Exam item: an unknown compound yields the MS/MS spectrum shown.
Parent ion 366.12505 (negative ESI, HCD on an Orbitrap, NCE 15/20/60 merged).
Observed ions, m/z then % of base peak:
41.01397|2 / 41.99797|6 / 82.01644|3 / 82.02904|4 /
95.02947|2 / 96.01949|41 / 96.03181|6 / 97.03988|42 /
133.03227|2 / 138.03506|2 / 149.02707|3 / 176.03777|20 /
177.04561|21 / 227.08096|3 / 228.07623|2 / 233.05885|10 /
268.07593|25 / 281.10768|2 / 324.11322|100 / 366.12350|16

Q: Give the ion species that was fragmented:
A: [M-H]-
Q: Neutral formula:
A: C20H18FN3O3
Q: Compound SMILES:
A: Cc1cc(NC(=O)C(Cc2ccccc2)NC(=O)c2cccc(F)c2)no1
